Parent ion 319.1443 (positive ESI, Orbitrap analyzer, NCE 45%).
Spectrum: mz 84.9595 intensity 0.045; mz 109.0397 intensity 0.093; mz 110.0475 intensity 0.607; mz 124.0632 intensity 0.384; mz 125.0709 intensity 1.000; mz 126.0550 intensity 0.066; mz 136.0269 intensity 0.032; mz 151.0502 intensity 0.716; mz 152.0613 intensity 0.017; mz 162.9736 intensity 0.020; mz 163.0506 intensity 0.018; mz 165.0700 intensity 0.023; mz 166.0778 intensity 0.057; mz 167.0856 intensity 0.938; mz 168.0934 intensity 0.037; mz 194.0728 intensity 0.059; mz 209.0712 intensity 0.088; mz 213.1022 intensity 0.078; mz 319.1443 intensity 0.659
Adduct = [M+H]+
Formula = C20H18N2O2
Smiles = COc1ccc(NC(=O)C(c2ccccc2)c2ccccc2)cn1
